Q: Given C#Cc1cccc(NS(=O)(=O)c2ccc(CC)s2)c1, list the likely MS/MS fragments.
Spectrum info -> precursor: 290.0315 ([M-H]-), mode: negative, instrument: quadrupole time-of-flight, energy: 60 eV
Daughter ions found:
m/z = 114.036 111.027 110.008 140.050 110.022
abundance = 1000 330 188 39 38
CCS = 166.8
